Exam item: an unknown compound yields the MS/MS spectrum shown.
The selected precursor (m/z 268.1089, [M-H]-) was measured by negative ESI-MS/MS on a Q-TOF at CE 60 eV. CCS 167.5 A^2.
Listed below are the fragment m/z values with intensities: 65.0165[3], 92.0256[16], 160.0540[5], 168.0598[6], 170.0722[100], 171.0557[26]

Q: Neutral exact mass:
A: 269.1164
Q: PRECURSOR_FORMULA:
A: C15H14N3O2-
Q: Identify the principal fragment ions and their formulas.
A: 170.0722 C10H8N3-; 92.0256 C4H2N3-
Q: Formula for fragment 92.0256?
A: C4H2N3-
Q: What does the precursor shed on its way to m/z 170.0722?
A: C5H6O2
Q: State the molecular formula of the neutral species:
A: C15H15N3O2
Q: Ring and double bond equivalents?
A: 10
Q: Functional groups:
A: amide; benzene ring; pyrimidine
Q: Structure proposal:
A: C1COCC1C(=O)Nc1ccnc(-c2ccccc2)n1
